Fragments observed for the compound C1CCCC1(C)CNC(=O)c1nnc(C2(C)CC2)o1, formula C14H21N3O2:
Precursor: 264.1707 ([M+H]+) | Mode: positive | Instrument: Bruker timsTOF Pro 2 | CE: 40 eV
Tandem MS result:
large, >30% at m/z 125.071, 83.050.
medium, 5-30% at m/z 80.050, 97.077, 82.053, 97.102.
small, <5% at m/z 70.066, 123.056, 98.060.
CCS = 170.8
